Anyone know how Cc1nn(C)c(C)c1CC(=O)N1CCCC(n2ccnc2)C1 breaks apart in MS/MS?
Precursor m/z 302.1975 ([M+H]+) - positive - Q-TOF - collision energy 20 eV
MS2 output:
mz	Abundance	assignment
84.0810	43	C5H10N+
123.0922	12	C7H11N2+
151.0872	15	C8H11N2O+
234.1608	72	C13H20N3O+
302.1983	100	C16H24N5O+
Ion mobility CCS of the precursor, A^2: 164.3
